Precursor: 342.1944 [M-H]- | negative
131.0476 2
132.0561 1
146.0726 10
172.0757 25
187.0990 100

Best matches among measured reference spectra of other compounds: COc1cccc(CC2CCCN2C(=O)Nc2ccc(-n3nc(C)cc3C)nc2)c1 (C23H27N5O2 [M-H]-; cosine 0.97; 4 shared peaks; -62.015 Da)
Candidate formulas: C12H31Cl2N7 (-0.4 ppm), C16H30N3O3P (-2.3 ppm), C18H25N5O2 (+2.5 ppm), C12H27F2N5O4 (-4.2 ppm), C12H30ClN5O4 (+8.9 ppm); 28 CHNOPSFCl formulas within 10 ppm
State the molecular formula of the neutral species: C18H25N5O2
Propose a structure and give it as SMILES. Cc1cc(C)n(-c2ccc(NC(=O)NCCC3CCCCO3)cn2)n1
Instrument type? Bruker timsTOF Pro 2
Energy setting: 40 eV
Collision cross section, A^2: 196.8
